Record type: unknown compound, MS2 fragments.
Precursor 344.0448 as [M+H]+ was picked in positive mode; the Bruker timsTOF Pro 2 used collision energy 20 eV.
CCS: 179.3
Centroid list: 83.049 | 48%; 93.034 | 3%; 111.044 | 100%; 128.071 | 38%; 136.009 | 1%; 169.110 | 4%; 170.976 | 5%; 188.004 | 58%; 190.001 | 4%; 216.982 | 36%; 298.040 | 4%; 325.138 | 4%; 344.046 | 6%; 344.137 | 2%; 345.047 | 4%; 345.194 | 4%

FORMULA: C15H15Cl2NO4
GROUPS: carboxylic acid, amide, benzene ring, aryl chloride
SMILES: CC(NC(=O)C1C2COCC21)(C(=O)O)c1ccc(Cl)c(Cl)c1
